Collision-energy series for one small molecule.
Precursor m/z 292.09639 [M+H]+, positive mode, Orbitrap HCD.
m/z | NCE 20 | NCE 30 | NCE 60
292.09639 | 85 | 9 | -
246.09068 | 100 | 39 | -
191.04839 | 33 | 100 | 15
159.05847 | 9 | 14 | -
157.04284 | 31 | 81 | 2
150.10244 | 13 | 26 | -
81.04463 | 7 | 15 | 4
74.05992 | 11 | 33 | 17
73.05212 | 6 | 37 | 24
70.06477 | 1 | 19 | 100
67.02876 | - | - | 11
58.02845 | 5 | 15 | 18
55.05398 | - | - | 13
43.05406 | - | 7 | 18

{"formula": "C10H17N3O5S", "smiles": "COCC(NS(=O)(=O)c1cnc(C(C)C)[nH]1)C(=O)O"}
